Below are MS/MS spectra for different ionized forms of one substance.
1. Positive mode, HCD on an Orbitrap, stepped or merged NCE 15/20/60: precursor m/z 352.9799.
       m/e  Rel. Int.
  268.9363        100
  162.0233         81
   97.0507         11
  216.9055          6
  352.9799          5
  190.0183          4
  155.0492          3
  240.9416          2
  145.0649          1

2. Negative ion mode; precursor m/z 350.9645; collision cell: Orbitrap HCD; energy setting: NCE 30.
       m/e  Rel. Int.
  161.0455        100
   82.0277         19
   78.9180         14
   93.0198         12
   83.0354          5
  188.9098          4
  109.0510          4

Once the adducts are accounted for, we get 351.9726 from 352.9799 as [M+H]+, 351.9718 from 350.9645 as [M-H]-.
Identify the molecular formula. C13H10BrClN4O
Fragment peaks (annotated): from the [M-H]- precursor, 188.9098 C6H3BrCl-; 161.0455 C7H5N4O-; 83.0354 C2H3N4-; 82.0277 C2H2N4-; 78.9180 Br-
Propose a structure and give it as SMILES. Clc1cc(Br)ccc1-c1ccc(CNc2ncn[nH]2)o1
